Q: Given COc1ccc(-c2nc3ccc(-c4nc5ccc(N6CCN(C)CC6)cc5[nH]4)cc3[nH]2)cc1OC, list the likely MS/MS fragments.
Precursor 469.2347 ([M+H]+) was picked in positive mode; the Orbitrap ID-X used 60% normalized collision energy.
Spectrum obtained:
453.2045 72
425.2102 18
224.0683 31
197.0576 30
177.0513 100
